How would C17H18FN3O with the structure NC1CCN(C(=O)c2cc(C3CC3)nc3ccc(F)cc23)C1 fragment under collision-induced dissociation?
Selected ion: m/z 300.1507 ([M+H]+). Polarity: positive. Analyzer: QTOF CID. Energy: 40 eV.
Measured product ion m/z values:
- 146.043 (4)
- 147.050 (6) = C9H6FN+
- 160.057 (10) = C10H7FN+
- 185.064 (11) = C12H8FN+
- 186.072 (32) = C12H9FN+
- 187.080 (73) = C12H10FN+
- 188.087 (100) = C12H11FN+
- 200.086 (5)
- 201.093 (7)
- 202.103 (7)
- 214.074 (13)
- 216.083 (18) = C13H11FNO+
- 217.114 (4) = C13H14FN2+
- 229.115 (14) = C14H14FN2+
- 243.093 (9) = C14H12FN2O+
- 245.109 (4) = C14H14FN2O+
- 254.109 (5) = C15H13FN3+
- 272.120 (10) = C15H15FN3O+
- 300.151 (50) = C17H19FN3O+
Collision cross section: 172.7
